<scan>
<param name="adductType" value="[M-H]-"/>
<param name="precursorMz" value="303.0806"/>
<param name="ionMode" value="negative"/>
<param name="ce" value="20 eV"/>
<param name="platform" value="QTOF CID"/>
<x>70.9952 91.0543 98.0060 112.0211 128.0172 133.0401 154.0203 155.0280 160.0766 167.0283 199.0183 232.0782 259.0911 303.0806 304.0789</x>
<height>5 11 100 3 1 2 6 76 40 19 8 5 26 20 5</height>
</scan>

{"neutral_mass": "304.0882", "neutral_losses": "CO2 (carbon dioxide) to 259.0911", "formula": "C15H16N2O3S", "rdbe": "9", "smiles": "c1cccc(CCN(CC(=O)O)C(=O)c2scnc2C)c1"}
